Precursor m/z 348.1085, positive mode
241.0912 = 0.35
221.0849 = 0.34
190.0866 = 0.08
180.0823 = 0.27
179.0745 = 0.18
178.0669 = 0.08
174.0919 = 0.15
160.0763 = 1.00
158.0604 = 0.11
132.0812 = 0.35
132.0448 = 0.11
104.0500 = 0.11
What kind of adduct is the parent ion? [M+H]+. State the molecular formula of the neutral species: C15H19F2NO4S. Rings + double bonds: 6. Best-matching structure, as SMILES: CC(C)S(=O)(=O)CC(=O)N1CCCc2cccc(OC(F)F)c21. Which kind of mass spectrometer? Bruker timsTOF Pro 2. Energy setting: 40 eV. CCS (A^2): 169.4.
